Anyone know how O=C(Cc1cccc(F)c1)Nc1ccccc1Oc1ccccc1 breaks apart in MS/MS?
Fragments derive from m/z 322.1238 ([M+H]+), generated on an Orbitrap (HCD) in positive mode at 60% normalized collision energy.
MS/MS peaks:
80.0490 [0.07]
93.0569 [0.69]
108.0439 [0.18]
109.0443 [1.00]
145.0279 [0.40]
186.0911 [0.10]
